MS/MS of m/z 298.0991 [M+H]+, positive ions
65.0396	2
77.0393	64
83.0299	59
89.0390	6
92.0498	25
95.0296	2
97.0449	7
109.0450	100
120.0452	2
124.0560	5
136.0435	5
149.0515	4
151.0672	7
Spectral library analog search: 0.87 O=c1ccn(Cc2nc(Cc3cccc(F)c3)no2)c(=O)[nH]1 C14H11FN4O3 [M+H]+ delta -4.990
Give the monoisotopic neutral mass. 297.0914
Candidate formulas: C11H15F4N3S (-1.5 ppm), C16H12FN3O2 (+1.6 ppm), C11H15N5O3S (+7.6 ppm), C9H17F2N5S2 (+8.3 ppm); 37 CHNOPSFCl formulas within 10 ppm
Composition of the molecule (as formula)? C16H12FN3O2
PRECURSOR_FORMULA: C16H13FN3O2+
Annotate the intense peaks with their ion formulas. 151.0672 C8H8FN2+; 149.0515 C8H6FN2+; 136.0435 C7H5FN2+; 109.0450 C7H6F+; 97.0449 C6H6F+; 92.0498 C6H6N+; 89.0390 C7H5+
Proposed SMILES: Cc1ccc(-c2noc(C(=O)Nc3ccccc3)n2)cc1F
Instrument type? Bruker timsTOF Pro 2
Collision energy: 60 eV
Collision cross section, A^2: 249.4
